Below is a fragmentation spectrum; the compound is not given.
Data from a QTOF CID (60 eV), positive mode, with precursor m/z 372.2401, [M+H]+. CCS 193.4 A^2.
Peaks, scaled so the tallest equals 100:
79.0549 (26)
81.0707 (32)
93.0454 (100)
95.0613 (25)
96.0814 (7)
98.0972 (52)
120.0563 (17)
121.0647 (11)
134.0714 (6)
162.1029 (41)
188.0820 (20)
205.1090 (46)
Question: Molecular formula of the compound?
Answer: C20H29N5O2
Question: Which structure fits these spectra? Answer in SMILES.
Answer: n1cncc(CN(C(C)=O)C2CCCN(C(=O)NC3C=CCCC3)CC2)c1
Question: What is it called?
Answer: N-(cyclohex-2-en-1-yl)-4-{N-[(pyrimidin-5-yl)methyl]acetamido}azepane-1-carboxamide
